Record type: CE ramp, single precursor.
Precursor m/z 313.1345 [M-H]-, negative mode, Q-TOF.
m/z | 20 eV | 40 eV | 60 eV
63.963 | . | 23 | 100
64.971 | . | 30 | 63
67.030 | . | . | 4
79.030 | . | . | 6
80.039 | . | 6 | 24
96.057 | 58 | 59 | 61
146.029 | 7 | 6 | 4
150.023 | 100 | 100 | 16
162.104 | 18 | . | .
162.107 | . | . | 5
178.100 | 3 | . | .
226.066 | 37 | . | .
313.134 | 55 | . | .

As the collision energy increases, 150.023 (C4H8NO3S-) gives way to 63.963 (O2S-) as the dominant ion.
Which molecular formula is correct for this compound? C13H22N4O3S. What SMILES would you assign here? O=S(=O)(C1CCCN(Cc2ncc[nH]2)C1)N1CCOCC1.
